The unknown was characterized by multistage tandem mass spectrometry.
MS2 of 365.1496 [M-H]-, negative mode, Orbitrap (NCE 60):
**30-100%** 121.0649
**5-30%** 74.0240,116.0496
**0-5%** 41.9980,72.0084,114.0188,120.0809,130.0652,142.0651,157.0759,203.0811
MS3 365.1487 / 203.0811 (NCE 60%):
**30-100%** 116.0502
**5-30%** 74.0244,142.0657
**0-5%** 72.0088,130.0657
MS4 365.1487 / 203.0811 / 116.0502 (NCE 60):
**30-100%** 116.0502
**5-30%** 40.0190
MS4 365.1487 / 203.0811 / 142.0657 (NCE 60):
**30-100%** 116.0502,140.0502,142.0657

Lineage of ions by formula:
C21H21N2O4-, minus C10H10O2 gives C11H11N2O2-, minus C3H5NO2 gives C8H6N-
C21H21N2O4-, minus C10H10O2 gives C11H11N2O2-, minus CH3NO2 gives C10H8N-
Formula: C21H22N2O4
Smiles: Cc1ccc(C)c(OCC(=O)NC(Cc2c[nH]c3ccccc23)C(=O)O)c1
